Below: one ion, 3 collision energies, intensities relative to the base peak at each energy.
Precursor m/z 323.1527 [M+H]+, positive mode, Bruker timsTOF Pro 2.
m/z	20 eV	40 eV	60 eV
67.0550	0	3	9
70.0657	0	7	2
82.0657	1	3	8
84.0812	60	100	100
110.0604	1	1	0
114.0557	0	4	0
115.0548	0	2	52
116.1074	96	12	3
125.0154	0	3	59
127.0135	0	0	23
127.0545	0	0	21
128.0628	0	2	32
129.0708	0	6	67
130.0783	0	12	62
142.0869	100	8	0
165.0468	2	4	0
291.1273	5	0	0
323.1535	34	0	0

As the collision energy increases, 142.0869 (C7H12NO2+) gives way to 84.0812 (C5H10N+) as the dominant ion.
Fragment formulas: 142.0869 C7H12NO2+; 130.0783 C10H10+; 129.0708 C10H9+; 128.0628 C10H8+; 127.0545 C10H7+; 125.0154 C7H6Cl+; 116.1074 C6H14NO+; 115.0548 C9H7+
So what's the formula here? C17H23ClN2O2
Which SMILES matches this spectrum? COC1CCN(C(=O)NC2CC(c3cccc(Cl)c3)C2)CC1
